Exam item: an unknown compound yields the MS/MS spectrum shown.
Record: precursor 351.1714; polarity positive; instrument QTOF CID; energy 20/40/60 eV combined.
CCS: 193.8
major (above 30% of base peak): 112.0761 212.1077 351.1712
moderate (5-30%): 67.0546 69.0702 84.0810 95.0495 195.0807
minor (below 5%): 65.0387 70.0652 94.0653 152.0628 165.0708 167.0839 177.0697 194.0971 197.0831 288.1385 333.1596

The [M+H]+ assignment implies a neutral mass of 351.1714 - 1.0073 = 350.1641 Da.
Formula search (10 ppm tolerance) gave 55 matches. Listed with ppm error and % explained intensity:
C14H22N8OS +1.1 ppm, 99%
C21H22N2O3 +3.1 ppm, 99%
C11H20F2N8O3 +4.2 ppm, 99%
Tied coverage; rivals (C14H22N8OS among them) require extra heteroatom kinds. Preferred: C21H22N2O3, +3.1 ppm, RDBE 12.
Fragment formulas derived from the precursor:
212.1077 C14H14NO+, loss of C7H9NO2
195.0807 C14H11O+, loss of C7H12N2O2
112.0761 C6H10NO+, loss of C15H13NO2
95.0495 C6H7O+, loss of C15H16N2O2
84.0810 C5H10N+, loss of C16H13NO3
69.0702 C5H9+, loss of C16H14N2O3
67.0546 C5H7+, loss of C16H16N2O3
Structural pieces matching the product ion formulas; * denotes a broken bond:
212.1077 *Nc1cccc(-c2ccc3c(c2)CCO3)c1
195.0807 *c1cccc(-c2ccc3c(c2)CCO3)c1
112.0761 *C1CCCCC(=O)N1
Our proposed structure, c1(NC(=O)C2CCCCC(=O)N2)cccc(-c2ccc3c(c2)CCO3)c1, matches the formula C21H22N2O3.
Alternative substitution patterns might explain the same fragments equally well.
